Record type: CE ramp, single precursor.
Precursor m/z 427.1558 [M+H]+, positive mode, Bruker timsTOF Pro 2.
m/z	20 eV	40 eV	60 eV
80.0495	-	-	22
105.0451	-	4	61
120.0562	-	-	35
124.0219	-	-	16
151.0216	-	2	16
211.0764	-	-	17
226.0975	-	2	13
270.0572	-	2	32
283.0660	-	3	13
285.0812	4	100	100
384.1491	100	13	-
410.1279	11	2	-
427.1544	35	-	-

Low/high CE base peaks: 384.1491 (C19H22N5O2S+) / 285.0812 (C14H13N4OS+).
Fragments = 410.1279 C20H20N5O3S+, 384.1491 C19H22N5O2S+, 285.0812 C14H13N4OS+, 283.0660 C14H11N4OS+, 80.0495 C5H6N+
Formula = C20H22N6O3S
Smiles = COc1ccc(-n2c(SC(C(=O)NC(N)=O)C(C)C)nnc2-c2ccncc2)cc1
